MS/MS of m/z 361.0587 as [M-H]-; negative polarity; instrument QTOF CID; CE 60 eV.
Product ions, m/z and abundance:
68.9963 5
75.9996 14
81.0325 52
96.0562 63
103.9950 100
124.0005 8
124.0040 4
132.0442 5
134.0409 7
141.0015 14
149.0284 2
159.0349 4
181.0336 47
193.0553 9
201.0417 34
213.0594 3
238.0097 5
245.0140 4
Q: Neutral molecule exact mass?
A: 362.0660
Q: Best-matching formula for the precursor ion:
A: C13H12F3N4O3S-
Q: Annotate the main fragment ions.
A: 103.9950 C3F2NO-; 96.0562 C4H6N3-; 75.9996 C2F2N-
Q: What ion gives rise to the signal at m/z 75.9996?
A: C2F2N-
Q: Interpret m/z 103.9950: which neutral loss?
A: C10H12FN3O2S
Q: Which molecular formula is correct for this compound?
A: C13H13F3N4O3S
Q: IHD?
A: 8
Q: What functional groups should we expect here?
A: amide, aniline nitrogen, sulfonamide, benzene ring, pyrazole, trifluoromethyl
Q: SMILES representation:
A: Cn1ccc(NS(=O)(=O)c2cccc(C(=O)NCC(F)(F)F)c2)n1
